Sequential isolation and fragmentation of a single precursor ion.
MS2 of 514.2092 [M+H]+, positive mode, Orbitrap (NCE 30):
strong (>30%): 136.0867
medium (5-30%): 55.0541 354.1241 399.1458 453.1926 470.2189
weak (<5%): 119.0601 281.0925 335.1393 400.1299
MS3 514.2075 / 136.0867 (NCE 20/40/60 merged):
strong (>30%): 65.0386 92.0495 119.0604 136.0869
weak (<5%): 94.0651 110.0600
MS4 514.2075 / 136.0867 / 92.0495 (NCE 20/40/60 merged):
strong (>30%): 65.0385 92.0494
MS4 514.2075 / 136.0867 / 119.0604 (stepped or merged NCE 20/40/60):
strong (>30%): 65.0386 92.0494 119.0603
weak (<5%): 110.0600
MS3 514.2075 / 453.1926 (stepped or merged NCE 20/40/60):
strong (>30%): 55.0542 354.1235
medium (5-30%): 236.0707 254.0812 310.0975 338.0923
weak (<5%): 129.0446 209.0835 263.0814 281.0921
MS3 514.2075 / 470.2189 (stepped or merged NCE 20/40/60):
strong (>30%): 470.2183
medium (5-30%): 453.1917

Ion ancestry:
C28H28N5O5+, minus C21H18N2O5 gives C7H10N3+, minus CH4N2 gives C6H6N+
C28H28N5O5+, minus C21H18N2O5 gives C7H10N3+, minus H3N gives C7H7N2+
C28H28N5O5+, minus CH3NO2 gives C27H25N4O3+
C28H28N5O5+, minus CO2 gives C27H28N5O3+
- Elemental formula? C28H27N5O5
- SMILES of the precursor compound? C=Cc1cc(C(=O)Nc2ccc(C(=N)N)cc2)c(-c2ccc(C(=O)NCC3CC3)nc2C(=O)O)cc1OC
- Exam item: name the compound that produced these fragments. Avoralstat
